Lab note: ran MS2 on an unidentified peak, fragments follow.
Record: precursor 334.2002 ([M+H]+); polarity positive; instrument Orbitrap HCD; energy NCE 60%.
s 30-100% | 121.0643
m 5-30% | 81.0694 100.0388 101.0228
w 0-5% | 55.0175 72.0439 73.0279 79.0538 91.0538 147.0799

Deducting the [M+H]+ adduct from the precursor gives 334.2002 - 1.0073 = 333.1929 Da.
Exam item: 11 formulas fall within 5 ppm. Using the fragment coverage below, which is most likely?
C13H28N5O3P -0.2 ppm, 99%
C12H24FN7O3 +1.4 ppm, 99%
C19H27NO4 -3.3 ppm, 100%
C15H23N7O2 +4.8 ppm, 89%
Top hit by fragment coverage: C19H27NO4 [-3.3 ppm, RDBE 7]
Breaking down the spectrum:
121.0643 C8H9O+, loss of C11H19NO3
101.0228 C4H5O3+, loss of C15H23NO
100.0388 C4H6NO2+, loss of C15H22O2
81.0694 C6H9+, loss of C13H19NO4
73.0279 C3H5O2+, loss of C16H23NO2
72.0439 C3H6NO+, loss of C16H22O3
55.0175 C3H3O+, loss of C16H25NO3
The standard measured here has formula C19H27NO4 and structure C(CC(=O)OCC)C(=O)NCC1(c2ccc(OC)cc2)CCCC1.
